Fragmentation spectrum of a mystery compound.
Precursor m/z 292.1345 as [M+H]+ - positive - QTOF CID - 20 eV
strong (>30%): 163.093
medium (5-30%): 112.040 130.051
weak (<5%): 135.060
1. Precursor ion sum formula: C16H19FNO3+
2. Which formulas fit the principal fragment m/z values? 163.093 C11H12F+; 130.051 C5H8NO3+; 112.040 C5H6NO2+
3. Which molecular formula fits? C16H18FNO3
4. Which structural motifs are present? carboxylic acid, amide, benzene ring, aryl fluoride
5. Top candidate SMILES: CC1CCc2c(F)cccc2C1NC(=O)C1CC1C(=O)O
